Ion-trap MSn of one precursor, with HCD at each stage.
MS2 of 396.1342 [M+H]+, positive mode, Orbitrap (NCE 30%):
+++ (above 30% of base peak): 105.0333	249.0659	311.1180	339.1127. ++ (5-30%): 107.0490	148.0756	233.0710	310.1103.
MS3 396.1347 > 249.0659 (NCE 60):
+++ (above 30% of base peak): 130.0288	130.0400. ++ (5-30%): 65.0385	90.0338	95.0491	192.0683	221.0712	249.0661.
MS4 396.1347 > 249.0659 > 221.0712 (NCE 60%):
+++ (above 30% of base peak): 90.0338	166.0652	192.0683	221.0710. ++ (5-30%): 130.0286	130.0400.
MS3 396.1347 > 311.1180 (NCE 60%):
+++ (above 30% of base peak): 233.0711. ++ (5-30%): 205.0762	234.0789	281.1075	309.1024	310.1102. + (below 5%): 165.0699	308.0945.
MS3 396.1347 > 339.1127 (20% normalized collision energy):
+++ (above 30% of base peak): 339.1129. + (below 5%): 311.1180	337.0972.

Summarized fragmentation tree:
C24H18N3O3+ -(C9H9NO)-> C15H9N2O2+ -(CO)-> C14H9N2O+
C24H18N3O3+ -(C3H3NO2)-> C21H15N2O+
C24H18N3O3+ -(C2H3NO)-> C22H15N2O2+
formula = C24H17N3O3
class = Organoheterocyclic compounds > Pyrimidodiazepines
smiles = CN1C(=O)c2ccccc2-n2c(nc3ccccc3c2=O)C12OC2c1ccccc1
